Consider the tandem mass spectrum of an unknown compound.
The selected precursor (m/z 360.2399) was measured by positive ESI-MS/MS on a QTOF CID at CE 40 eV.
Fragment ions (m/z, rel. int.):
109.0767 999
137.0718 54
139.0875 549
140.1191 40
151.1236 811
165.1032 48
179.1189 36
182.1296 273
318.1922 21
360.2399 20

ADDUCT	[M+H]+
NEUTRAL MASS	359.2321
FRAGMENTS	182.1296 C9H16N3O+, 179.1189 C10H15N2O+, 165.1032 C9H13N2O+, 151.1236 C9H15N2+, 140.1191 C7H14N3+, 139.0875 C7H11N2O+, 137.0718 C7H9N2O+, 109.0767 C6H9N2+
FORMULA	C19H29N5O2
SMILES	Cc1nnc(C2CCCN(C(=O)Cc3c(C)nn(C(C)C)c3C)C2C)o1
